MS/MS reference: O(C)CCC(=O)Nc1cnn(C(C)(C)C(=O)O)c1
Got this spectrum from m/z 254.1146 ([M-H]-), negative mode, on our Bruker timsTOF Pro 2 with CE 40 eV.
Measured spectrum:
70.030=23 [C3H4NO-]
93.046=22 [C5H5N2-]
94.041=20 [C4H4N3-]
108.020=17 [C4H2N3O-]
108.057=100 [C5H6N3-]
122.073=22 [C6H8N3-]
124.077=26
136.051=28 [C6H6N3O-]
151.088=69 [C8H11N2O-]
162.067=70 [C8H8N3O-]
168.078=82 [C7H10N3O2-]
194.094=33 [C9H12N3O2-]
